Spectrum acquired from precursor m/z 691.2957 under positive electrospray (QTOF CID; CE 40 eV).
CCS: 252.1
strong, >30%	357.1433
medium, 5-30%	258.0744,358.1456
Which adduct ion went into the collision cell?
[2M+Na]+
State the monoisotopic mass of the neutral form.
334.1529
Formula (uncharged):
C17H22N2O5
Looking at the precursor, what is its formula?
C34H44N4NaO10+
Structural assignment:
CC(C)C(NC(=O)CCN1C(=O)C(C)Oc2ccccc21)C(=O)O
